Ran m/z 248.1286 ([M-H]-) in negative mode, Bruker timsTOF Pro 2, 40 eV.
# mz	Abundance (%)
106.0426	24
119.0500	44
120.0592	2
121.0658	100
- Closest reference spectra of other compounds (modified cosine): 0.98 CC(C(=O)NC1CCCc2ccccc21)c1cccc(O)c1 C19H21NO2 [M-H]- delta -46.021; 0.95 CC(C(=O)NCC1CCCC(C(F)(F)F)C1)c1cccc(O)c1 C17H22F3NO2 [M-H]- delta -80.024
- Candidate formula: C14H19NO3
- Major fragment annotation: 121.0658 C8H9O-; 119.0500 C8H7O-; 106.0426 C7H6O-
- m/z 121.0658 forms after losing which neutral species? C6H9NO2
- What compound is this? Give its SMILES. CC(C(=O)NC1CCC(O)C1)c1cccc(O)c1
